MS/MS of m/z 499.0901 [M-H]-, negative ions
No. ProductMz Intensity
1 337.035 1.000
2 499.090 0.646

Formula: C24H20O12
Note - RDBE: 15
What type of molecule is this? Phenylpropanoids and polyketides / Coumarins and derivatives
Natural-product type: Shikimates and Phenylpropanoids / Coumarins / Simple coumarins
Substructures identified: phenol; alcohol; glycoside; benzene ring
Which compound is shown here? demethyldaphnoretin-7-O-glucoside
SMILES: O=c1ccc2ccc(Oc3cc4cc(O)c(OC5OC(CO)C(O)C(O)C5O)cc4oc3=O)cc2o1
Has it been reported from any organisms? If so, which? Daphne oleoides
Instrument: Orbitrap ID-X
Collision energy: NCE 20
